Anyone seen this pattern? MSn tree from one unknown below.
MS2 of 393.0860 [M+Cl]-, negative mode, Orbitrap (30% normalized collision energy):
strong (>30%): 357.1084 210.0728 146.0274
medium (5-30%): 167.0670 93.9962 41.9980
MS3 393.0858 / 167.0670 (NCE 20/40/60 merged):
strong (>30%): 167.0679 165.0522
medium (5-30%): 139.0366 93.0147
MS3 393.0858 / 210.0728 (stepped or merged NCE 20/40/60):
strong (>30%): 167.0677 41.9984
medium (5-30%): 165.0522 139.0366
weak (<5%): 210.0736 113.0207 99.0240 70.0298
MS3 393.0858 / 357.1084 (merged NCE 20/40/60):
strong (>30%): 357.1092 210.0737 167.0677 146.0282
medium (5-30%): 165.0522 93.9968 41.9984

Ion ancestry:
C16H20ClF2N2O3S-, minus ClH gives C16H19F2N2O3S-
Candidate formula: C16H20F2N2O3S
Putative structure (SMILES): CC1(c2ccc(F)c(F)c2)CC1C(=O)NC1CC(NS(C)(=O)=O)C1
